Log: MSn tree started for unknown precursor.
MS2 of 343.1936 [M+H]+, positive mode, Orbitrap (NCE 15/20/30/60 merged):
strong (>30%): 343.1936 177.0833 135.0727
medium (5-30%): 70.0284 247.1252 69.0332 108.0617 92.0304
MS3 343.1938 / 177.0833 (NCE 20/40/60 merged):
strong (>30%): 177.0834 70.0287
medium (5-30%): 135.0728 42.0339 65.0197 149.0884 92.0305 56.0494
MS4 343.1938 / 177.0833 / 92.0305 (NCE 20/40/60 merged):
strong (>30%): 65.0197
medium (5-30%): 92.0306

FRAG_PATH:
C16H25F2N4O2+, minus C9H14N2O gives C7H11F2N2O+, minus C4H7NO gives C3H4F2N+
FORMULA: C16H24F2N4O2
SMILES: CCn1nccc1C1OCCC1C(=O)N1CCN(CC(F)F)CC1
